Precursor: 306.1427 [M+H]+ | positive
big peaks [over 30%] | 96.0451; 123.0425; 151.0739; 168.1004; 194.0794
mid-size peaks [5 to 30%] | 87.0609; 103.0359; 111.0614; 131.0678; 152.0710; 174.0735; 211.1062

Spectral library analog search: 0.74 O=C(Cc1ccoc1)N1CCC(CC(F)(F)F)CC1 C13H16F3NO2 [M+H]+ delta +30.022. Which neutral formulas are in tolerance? C13H18F3N3O2 (+1.0 ppm), C16H20FN3S (-2.5 ppm), C9H20N7O3P (-3.6 ppm), C15H19N3O4 (-7.0 ppm), C9H14F3N9 (+9.8 ppm); 25 CHNOPSFCl formulas within 10 ppm. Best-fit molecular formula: C13H18F3N3O2. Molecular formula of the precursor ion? C13H19F3N3O2+. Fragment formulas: 211.1062 C8H14F3N2O+; 194.0794 C8H11F3NO+; 168.1004 C7H13F3N+; 151.0739 C7H10F3+; 131.0678 C7H9F2+; 123.0425 C5H6F3+; 103.0359 C5H5F2+; 87.0609 C5H8F+. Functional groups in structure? urea; piperidine; trifluoromethyl. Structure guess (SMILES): C(NC(=O)N1CCCC(CC(F)(F)F)C1)c1ncoc1C. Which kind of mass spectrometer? Bruker timsTOF Pro 2. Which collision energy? 40 eV. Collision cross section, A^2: 164.9.
